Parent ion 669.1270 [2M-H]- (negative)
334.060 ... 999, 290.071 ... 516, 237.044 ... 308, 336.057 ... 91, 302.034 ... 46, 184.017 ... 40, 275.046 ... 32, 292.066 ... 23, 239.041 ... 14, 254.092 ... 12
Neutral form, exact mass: 335.0673. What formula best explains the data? C15H14ClN3O4. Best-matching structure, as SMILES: c12c(C(=O)OC)n[nH]c1CCN(C(=O)c1cc(O)ccc1Cl)C2. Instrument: Bruker timsTOF Pro 2. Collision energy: 40 eV. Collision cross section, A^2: 238.8.
